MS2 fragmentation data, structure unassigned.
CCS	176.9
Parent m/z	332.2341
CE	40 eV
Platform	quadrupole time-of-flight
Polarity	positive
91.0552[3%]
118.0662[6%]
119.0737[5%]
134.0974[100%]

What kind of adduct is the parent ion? [M+H]+. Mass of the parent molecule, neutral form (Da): 331.2260. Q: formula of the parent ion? C19H30N3O2+. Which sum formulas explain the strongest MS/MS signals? 134.0974 C9H12N+, 119.0737 C8H9N+, 118.0662 C8H8N+, 91.0552 C7H7+. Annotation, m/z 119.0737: C8H9N+. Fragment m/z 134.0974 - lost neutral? C10H18N2O2. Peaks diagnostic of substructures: 91.0552 = benzyl/tropylium. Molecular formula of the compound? C19H29N3O2. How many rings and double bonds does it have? 7. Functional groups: amide, methoxy, tertiary amine, aniline nitrogen, benzene ring, pyrrolidine. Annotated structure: COC1CC(C(=O)N2CCCC2)N(Cc2ccccc2N(C)C)C1. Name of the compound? 2-{[(2S,4S)-4-methoxy-2-(pyrrolidine-1-carbonyl)pyrrolidin-1-yl]methyl}-N,N-dimethylaniline.
